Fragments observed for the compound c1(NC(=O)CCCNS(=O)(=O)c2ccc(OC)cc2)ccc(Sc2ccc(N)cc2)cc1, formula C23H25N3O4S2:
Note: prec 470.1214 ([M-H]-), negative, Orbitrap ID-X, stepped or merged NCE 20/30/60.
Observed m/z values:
# major, > 30 %
107.0372; 123.0144; 170.9990; 186.0228; 215.0644; 470.1195
# moderate, 5–30 %
63.9620; 171.0123; 254.0485
